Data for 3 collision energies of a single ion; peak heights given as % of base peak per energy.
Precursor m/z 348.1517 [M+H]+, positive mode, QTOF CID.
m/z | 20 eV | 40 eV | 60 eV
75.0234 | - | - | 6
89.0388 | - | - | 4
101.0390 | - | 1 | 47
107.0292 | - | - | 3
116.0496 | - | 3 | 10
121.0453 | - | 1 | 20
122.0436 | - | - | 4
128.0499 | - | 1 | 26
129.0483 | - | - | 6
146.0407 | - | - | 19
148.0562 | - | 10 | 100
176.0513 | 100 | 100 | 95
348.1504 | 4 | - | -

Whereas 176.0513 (C10H7FNO+) is the most intense fragment under gentle conditions, 148.0562 (C9H7FN+) prevails under harsh ones.
- Fragmentation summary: 176.0513 C10H7FNO+; 148.0562 C9H7FN+; 146.0407 C9H5FN+; 128.0499 C9H6N+; 101.0390 C8H5+
- What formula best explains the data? C21H18FN3O
- Report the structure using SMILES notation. c1cc(C#N)ccc1CN(C(=O)c1cn(C)c2ccc(F)cc12)C1CC1
